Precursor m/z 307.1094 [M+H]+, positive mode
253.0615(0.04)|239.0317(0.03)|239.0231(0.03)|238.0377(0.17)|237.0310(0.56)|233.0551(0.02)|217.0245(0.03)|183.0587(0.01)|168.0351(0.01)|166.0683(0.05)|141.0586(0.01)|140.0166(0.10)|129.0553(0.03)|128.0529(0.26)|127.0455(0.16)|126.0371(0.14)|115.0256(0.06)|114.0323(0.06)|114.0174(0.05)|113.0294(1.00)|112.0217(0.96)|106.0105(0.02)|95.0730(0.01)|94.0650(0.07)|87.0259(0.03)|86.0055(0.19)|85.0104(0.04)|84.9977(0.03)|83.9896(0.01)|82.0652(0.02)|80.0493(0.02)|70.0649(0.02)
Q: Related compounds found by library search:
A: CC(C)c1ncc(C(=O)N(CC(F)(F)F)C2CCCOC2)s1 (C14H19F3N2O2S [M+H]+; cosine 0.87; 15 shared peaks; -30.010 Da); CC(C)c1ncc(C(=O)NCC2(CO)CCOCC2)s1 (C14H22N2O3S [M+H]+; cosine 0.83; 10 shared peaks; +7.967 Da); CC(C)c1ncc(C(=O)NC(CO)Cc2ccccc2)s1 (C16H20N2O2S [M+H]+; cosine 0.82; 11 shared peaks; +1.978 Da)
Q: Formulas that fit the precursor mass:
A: C13H17F3N2OS (+2.5 ppm), C8H20F2N4O2S2 (+8.3 ppm), C15H16ClFN4 (-8.6 ppm); 54 CHNOPSFCl formulas within 10 ppm
Q: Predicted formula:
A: C13H17F3N2OS
Q: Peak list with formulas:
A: 237.0310 C8H8F3N2OS+, 113.0294 C5H7NS+, 112.0217 C5H6NS+
Q: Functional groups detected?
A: amide; thiazole; trifluoromethyl
Q: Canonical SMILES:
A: n1cc(C(=O)N(CC2CC2)CC(F)(F)F)sc1C(C)C
Q: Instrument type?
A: Bruker timsTOF Pro 2
Q: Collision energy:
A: 60 eV
Q: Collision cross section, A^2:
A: 167.8
